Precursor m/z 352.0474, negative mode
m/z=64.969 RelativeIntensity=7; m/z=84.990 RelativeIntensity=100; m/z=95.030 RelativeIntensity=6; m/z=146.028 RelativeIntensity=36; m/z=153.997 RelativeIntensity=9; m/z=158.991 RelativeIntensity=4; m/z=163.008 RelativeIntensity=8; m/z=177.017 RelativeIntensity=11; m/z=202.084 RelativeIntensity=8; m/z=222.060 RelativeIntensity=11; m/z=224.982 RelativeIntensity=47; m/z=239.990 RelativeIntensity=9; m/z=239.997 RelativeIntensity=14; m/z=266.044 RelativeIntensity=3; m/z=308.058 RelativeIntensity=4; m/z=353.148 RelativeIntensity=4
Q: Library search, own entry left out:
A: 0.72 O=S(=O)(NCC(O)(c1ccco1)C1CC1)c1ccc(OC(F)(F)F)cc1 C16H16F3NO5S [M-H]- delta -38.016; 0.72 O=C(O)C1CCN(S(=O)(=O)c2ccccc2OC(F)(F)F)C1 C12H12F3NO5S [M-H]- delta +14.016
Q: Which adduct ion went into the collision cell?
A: [M-H]-
Q: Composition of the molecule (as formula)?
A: C13H14F3NO5S
Q: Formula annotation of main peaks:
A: 308.058 C12H13F3NO3S-, 153.997 C6H4NO2S-, 146.028 C5H8NO2S-, 84.990 CF3O-, 64.969 HO2S-
Q: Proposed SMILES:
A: c1ccc(OC(F)(F)F)cc1S(=O)(=O)N1CCC(C(=O)O)CC1
Q: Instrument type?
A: Bruker timsTOF Pro 2
Q: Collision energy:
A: 40 eV
Q: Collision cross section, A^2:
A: 181.3
